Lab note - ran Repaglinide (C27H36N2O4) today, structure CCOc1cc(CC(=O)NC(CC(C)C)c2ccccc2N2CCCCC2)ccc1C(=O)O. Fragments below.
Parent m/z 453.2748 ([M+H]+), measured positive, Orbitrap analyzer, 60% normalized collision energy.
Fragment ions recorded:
strong (>30%): 86.0964 [C5H12N+] 174.1280 [C12H16N+] 230.1909 [C16H24N+]
medium (5-30%): 118.0653 [C8H8N+] 146.0966 [C10H12N+] 162.1279 [C11H16N+] 172.1124 [C12H14N+]
weak (<5%): 44.0496 [C2H6N+] 106.0652 [C7H8N+] 132.0810 [C9H10N+] 158.0965 [C11H12N+] 202.1591 [C14H20N+]
